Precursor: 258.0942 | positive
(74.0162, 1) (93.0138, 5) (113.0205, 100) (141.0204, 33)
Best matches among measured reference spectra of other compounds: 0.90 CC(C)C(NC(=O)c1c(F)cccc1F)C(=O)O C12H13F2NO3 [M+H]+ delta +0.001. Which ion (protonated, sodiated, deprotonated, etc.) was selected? [M+H]+. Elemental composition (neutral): C12H13F2NO3. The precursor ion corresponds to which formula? C12H14F2NO3+. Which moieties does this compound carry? carboxylic acid; amide; benzene ring; aryl fluoride. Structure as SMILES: c1cc(F)c(F)c(C(=O)N(CCC)CC(=O)O)c1. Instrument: Bruker timsTOF Pro 2. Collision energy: 60 eV. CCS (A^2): 149.8.
